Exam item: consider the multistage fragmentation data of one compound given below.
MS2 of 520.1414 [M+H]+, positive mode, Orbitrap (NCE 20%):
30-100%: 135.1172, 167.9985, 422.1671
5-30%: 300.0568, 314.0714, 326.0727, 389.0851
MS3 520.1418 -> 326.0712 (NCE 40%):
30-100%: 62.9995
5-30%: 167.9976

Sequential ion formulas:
C23H33Cl2NO6P+ -(C7H15O4P)-> C16H18Cl2NO2+
Molecular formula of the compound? C23H32Cl2NO6P
Class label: Estrane steroids
Identify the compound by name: Estramustine phosphate
Putative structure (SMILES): CC12CCC3c4ccc(OC(=O)N(CCCl)CCCl)cc4CCC3C1CCC2OP(=O)(O)O
